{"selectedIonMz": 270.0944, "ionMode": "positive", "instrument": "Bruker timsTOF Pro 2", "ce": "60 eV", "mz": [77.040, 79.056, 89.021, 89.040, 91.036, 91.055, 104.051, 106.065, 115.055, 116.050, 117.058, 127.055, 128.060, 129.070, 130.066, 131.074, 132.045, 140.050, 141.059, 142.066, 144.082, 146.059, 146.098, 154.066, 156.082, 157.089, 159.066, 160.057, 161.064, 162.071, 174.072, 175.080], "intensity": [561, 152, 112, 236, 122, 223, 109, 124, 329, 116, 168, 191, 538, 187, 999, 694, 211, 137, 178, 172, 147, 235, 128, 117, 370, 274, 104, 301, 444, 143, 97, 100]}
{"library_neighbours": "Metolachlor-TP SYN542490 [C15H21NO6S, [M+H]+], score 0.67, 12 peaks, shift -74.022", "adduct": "[M+H]+", "formula": "C13H13F2NO3", "smiles": "C1(C)(C(=O)Nc2cccc(CC(=O)O)c2)CC1(F)F"}
